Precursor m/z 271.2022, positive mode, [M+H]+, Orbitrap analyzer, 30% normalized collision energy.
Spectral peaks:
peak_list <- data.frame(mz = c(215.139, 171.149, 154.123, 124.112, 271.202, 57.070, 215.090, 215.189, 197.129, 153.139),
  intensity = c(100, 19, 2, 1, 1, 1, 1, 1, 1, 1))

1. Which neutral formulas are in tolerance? C14H26N2O3 (+2.1 ppm)
2. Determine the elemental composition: C14H26N2O3
3. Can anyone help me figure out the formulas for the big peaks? 215.139 C10H19N2O3+, 171.149 C9H19N2O+
4. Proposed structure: CC1OCC2(CCNCC2)C1NC(=O)OC(C)(C)C
